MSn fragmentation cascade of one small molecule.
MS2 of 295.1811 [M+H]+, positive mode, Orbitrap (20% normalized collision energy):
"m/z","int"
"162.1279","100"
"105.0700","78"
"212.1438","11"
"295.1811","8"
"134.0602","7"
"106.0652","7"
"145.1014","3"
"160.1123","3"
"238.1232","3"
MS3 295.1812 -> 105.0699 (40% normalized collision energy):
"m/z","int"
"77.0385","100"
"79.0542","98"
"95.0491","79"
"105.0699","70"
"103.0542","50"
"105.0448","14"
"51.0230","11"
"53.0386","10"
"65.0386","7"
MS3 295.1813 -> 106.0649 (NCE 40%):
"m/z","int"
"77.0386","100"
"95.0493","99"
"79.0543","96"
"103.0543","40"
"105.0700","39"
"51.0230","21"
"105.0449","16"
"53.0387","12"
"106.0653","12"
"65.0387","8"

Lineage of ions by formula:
C19H23N2O+ -(C11H14N2O)-> C8H9+
C19H23N2O+ -(C12H15NO)-> C7H8N+
1. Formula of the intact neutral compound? C19H22N2O
2. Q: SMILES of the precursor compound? Cc1ccccc1CN(C(=O)c1[nH]ccc1C1CC1)C1CC1
